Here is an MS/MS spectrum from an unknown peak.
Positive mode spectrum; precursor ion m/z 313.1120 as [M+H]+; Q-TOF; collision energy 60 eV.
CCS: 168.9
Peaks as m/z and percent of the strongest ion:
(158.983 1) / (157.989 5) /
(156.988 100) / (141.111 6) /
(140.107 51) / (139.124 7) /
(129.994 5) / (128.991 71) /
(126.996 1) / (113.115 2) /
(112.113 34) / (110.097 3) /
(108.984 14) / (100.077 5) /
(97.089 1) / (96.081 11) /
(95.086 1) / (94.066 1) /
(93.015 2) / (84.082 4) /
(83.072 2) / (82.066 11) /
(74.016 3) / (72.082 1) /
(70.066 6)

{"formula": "C15H18ClFN2O2", "smiles": "CC(CNC(=O)c1cccc(F)c1Cl)N1CCCCC1=O"}
